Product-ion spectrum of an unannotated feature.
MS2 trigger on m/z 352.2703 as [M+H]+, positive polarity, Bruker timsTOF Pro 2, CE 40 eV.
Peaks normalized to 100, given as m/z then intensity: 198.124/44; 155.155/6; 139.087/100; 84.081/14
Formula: C18H33N5O2
Substance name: N-{1-[(methylcarbamoyl)methyl]piperidin-4-yl}-3-(pyrrolidin-1-yl)piperidine-1-carboxamide
What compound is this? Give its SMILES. CNC(=O)CN1CCC(NC(=O)N2CCCC(N3CCCC3)C2)CC1
